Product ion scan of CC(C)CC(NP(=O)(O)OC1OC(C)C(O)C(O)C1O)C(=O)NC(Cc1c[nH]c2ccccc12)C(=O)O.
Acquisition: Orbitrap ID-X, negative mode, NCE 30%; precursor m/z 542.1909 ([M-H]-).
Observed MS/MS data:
+++ (30-100%): m/z 378.1207, 78.9585 [O3P-]
++ (5-30%): m/z 192.0420, 96.9690 [H2O4P-], 95.9850 [H3NO3P-]
+ (0-5%): m/z 542.1907 [C23H33N3O10P-], 225.0158
